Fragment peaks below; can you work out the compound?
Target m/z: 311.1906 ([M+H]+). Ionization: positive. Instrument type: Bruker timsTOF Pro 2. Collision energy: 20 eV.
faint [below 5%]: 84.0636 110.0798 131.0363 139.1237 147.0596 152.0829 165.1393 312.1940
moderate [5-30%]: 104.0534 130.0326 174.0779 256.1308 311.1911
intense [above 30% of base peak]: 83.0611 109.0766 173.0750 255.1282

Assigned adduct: [M+H]+. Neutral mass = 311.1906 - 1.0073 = 310.1833 Da.
Candidates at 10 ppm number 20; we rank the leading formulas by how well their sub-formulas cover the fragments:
C15H26N4OS +1.9 ppm, 93%
C13H28FN2O3P +3.8 ppm, 59%
C8H23FN10S +6.9 ppm, 58%
C12H27FN4O2S -1.8 ppm, 55%
C13H31N2O2PS -3.4 ppm, 55%
Fragment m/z 104.0534 (C4H10NS+) is derivable from C15H26N4OS only; C13H28FN2O3P lacks the atoms for it.
Note: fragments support C15H26N4OS best. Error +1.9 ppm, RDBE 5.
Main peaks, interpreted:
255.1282 C11H19N4OS+, loss of butene (C4H8)
173.0750 C7H13N2OS+, loss of C8H14N2
147.0596 C5H11N2OS+, loss of C10H16N2
139.1237 C8H15N2+, loss of C7H12N2OS
130.0326 C5H8NOS+, loss of C10H19N3
109.0766 C6H9N2+, loss of C9H18N2OS
104.0534 C4H10NS+, loss of C11H17N3O
83.0611 C4H7N2+, loss of C11H20N2OS
The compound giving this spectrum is N-[1-(1-tert-butyl-3-methyl-1H-pyrazol-4-yl)ethyl]thiomorpholine-4-carboxamide, C15H26N4OS, SMILES Cc1nn(C(C)(C)C)cc1C(C)NC(=O)N1CCSCC1.
Isomeric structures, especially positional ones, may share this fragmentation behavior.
